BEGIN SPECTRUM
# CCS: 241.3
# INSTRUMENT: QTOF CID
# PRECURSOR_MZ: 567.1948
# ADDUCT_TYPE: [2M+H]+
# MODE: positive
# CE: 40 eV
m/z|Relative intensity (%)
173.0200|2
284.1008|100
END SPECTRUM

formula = C13H12F3N3O
groups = amide, benzene ring, pyrazole, trifluoromethyl
smiles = Cc1n[nH]c(C)c1NC(=O)c1cccc(C(F)(F)F)c1
